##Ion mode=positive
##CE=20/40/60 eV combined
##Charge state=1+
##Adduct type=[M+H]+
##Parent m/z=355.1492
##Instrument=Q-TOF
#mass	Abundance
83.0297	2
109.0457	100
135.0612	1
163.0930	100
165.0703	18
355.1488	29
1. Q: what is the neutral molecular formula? C17H23FN2O3S
2. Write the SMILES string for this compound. CS(=O)(=O)NC1CCN(C(=O)C2(c3ccccc3F)CCCC2)C1
3. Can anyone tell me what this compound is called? N-{1-[1-(2-fluorophenyl)cyclopentanecarbonyl]pyrrolidin-3-yl}methanesulfonamide
